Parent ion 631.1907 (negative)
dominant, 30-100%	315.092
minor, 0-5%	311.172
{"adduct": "[2M-H]-", "neutral_mass": "316.0994", "formula": "C15H16N4O2S", "instrument": "Bruker timsTOF Pro 2", "collision_energy": "20 eV", "ccs": "264.4"}
